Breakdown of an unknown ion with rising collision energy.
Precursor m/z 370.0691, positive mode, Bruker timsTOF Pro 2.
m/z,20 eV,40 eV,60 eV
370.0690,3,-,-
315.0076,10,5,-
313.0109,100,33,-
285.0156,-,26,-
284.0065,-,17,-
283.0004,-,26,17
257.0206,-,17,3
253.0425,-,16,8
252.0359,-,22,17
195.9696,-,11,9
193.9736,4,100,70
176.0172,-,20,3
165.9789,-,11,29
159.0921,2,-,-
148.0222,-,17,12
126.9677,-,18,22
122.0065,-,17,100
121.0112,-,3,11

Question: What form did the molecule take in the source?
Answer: [M+H]+
Question: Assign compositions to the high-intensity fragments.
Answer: 313.0109 C15H9N2O2S2+; 285.0156 C14H9N2OS2+; 284.0065 C14H8N2OS2+; 283.0004 C14H7N2OS2+; 257.0206 C13H9N2S2+; 193.9736 C8H4NOS2+; 165.9789 C7H4NS2+
Question: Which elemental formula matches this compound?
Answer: C18H15N3O2S2
Question: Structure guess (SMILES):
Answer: O=C(NC1CC1)c1cccc(NC(=O)c2csc(-c3cccs3)n2)c1
Question: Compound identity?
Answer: N-[3-(cyclopropylcarbamoyl)phenyl]-2-(thiophen-2-yl)-1,3-thiazole-4-carboxamide
